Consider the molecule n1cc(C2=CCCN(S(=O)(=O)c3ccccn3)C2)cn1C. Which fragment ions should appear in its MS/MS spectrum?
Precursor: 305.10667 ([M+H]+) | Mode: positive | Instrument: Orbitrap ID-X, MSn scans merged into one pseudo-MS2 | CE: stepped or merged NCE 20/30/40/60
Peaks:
≤ 5 %: 65.03851 [C5H5+] / 96.04421 / 107.06032 [C6H7N2+] / 119.06031 [C7H7N2+]
5–30 %: 80.04939 [C5H6N+] / 92.04941 [C6H6N+] / 95.06029 / 106.06506 [C7H8N+] / 133.07598 [C8H9N2+] / 134.07124 [C7H8N3+] / 135.09157 [C8H11N2+] / 148.08686 [C8H10N3+] / 162.10257 [C9H12N3+] / 241.14496 / 305.10700 [C14H17N4O2S+]
> 30 %: 163.11034 [C9H13N3+]
